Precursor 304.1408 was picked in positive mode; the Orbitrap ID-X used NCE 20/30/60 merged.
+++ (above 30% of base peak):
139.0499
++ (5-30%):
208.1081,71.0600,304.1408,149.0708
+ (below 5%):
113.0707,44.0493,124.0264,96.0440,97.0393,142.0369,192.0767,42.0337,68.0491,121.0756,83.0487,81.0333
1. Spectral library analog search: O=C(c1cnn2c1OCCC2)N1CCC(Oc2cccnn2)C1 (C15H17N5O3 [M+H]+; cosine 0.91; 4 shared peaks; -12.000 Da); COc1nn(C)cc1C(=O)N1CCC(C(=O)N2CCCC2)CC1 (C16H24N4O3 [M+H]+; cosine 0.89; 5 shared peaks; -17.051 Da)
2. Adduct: [M+H]+
3. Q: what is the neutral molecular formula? C14H17N5O3
4. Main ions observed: 208.1081 C10H14N3O2+, 149.0708 C8H9N2O+, 139.0499 C6H7N2O2+, 113.0707 C5H9N2O+, 71.0600 C3H7N2+
5. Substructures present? amide, methoxy, pyrrolidine, pyrazole
6. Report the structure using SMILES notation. C(=O)(c1cn(C)nc1OC)N1CCC(Oc2cccnn2)C1
